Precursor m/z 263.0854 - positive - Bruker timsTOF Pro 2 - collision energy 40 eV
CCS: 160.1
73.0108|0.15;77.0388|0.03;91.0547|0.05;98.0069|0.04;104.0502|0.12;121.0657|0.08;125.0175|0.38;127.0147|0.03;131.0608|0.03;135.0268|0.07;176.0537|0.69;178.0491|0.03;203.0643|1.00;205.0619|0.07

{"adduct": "[M+H]+", "neutral_mass": "262.0776", "candidate_formulas": "C9H17ClF2O4 (-0.8 ppm), C13H14N2O2S (+2.0 ppm), C10H15FN2O3S (-2.4 ppm), C18H11FO (-4.8 ppm), C12H19ClO2S (-5.0 ppm); 32 CHNOPSFCl formulas within 10 ppm", "formula": "C13H14N2O2S", "diagnostic_ions": "91.0547 = benzyl/tropylium, 77.0388 = phenyl", "smiles": "COC(C(=O)Nc1nc(C)cs1)c1ccccc1", "name": "2-methoxy-N-(4-methyl-1,3-thiazol-2-yl)-2-phenylacetamide"}
